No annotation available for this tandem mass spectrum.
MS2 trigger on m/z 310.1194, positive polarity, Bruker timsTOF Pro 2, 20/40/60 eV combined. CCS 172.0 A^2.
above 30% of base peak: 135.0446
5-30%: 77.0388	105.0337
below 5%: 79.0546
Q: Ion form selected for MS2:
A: [M+H]+
Q: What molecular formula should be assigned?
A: C17H15N3O3
Q: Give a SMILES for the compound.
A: N#Cc1cccc(CNC(=O)NCc2ccc3c(c2)OCO3)c1
